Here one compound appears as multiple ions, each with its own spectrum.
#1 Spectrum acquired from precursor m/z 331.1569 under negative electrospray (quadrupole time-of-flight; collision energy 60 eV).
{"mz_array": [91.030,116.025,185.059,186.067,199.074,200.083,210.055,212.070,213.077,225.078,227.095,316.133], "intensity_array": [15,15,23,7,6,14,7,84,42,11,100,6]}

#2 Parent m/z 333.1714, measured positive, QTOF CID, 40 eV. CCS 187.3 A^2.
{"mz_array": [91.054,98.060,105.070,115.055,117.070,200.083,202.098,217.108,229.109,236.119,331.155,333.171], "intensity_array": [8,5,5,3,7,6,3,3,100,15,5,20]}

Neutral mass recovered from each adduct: 332.1642 from 331.1569 as [M-H]-, 332.1641 from 333.1714 as [M+H]+.
1. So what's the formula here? C20H20N4O
2. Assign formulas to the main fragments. from the [M-H]- precursor, 227.095 C12H11N4O-, 213.077 C11H9N4O-, 212.070 C11H8N4O-, 185.059 C10H7N3O-, 91.030 C5H3N2-
3. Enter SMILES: CCc1cc(=O)[nH]c(-c2ccc(N3CCc4ccccc4C3)nc2)n1
